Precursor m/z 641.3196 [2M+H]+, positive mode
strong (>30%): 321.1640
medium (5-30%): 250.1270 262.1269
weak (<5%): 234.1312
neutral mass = 320.1558
formula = C17H24N2O2S
precursor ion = C34H49N4O4S2+
groups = amide, piperidine, thiophene
smiles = CC1CCN(C(=O)c2ccc(CNC(C)=O)s2)CC12CCC2
instrument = Bruker timsTOF Pro 2
collision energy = 40 eV
ccs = 248.6
